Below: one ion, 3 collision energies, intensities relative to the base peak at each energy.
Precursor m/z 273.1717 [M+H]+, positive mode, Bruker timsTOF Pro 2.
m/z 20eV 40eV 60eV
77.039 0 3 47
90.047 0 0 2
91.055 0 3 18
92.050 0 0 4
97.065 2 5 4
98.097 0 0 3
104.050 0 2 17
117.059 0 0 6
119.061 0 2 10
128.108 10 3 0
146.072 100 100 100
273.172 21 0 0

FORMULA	C15H20N4O
SMILES	CC1OCC(NCc2nncn2-c2ccccc2)C1C
NAME	4,5-dimethyl-N-[(4-phenyl-4H-1,2,4-triazol-3-yl)methyl]oxolan-3-amine
